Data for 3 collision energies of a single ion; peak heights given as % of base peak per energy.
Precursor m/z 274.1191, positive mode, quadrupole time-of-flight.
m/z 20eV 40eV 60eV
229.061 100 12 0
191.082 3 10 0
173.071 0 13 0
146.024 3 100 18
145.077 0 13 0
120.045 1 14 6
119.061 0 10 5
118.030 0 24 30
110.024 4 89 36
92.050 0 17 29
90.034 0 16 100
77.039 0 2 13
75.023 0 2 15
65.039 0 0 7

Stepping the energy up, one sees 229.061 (C12H9N2O3+) lose its lead to 90.034 (C6H4N+).
Adduct: [M+H]+
Fragments: 229.061 C12H9N2O3+; 191.082 C10H11N2O2+; 173.071 C10H9N2O+; 146.024 C8H4NO2+; 145.077 C9H9N2+; 120.045 C7H6NO+; 119.061 C7H7N2+; 118.030 C7H4NO+
Formula: C14H15N3O3
Smiles: CCNC(=O)c1cccc(NC(=O)c2cc(C)on2)c1
Name: N-[3-(ethylcarbamoyl)phenyl]-5-methyl-1,2-oxazole-3-carboxamide
